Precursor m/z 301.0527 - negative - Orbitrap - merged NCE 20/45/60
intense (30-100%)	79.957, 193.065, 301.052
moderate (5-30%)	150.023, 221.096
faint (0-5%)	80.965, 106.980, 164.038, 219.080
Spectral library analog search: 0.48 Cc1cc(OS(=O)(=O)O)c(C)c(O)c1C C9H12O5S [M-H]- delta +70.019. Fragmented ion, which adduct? [M-H]-. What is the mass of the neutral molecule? 302.0606. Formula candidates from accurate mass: C8H18N2O6S2 (-2.2 ppm), C9H9ClF2N8 (-2.3 ppm), C7H13F2N4O5P (+2.7 ppm); 33 CHNOPSFCl formulas within 5 ppm. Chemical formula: C8H18N2O6S2. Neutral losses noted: O3S (sulfur trioxide) to 221.096. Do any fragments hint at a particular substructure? 79.957 = SO3 radical anion. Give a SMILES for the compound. O=S(=O)(O)CCN1CCN(CCS(=O)(=O)O)CC1. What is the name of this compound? PIPES.
